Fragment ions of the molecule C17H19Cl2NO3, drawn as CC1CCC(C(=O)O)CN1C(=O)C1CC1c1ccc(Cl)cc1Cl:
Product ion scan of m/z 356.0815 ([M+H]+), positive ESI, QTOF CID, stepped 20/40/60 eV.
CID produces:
98.0971=22 C6H12N+, 115.0548=25 C9H7+, 126.0926=16 C7H12NO+, 143.0485=2 C10H7O+,
144.1024=56 C7H14NO2+, 149.0160=12 C9H6Cl+, 150.0237=9 C9H7Cl+, 158.9764=3 C7H5Cl2+,
177.0124=4 C10H6ClO+, 178.0191=100, 212.9886=33 C10H7Cl2O+, 338.0754=4 C17H18Cl2NO2+,
356.0826=33 C17H20Cl2NO3+
CCS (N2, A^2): 181.8
